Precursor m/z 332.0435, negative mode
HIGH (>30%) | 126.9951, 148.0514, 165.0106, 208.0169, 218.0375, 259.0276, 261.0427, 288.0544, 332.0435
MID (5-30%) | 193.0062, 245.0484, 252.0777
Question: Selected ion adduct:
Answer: [M-H]-
Question: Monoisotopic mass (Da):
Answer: 333.0516
Question: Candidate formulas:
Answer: C15H12ClN3O4 (-2.6 ppm), C13H11ClF3N3O2 (+4.8 ppm), C9H18ClFN3O3PS (+8.6 ppm), C15H10F2N3O2P (+8.7 ppm); 83 CHNOPSFCl formulas within 10 ppm
Question: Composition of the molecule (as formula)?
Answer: C15H12ClN3O4
Question: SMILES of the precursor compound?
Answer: O=C(O)Cn1ccc(NC(=O)C2=Cc3cc(Cl)ccc3OC2)n1
Question: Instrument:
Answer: Bruker timsTOF Pro 2
Question: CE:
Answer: 20 eV
Question: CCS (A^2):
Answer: 187.3
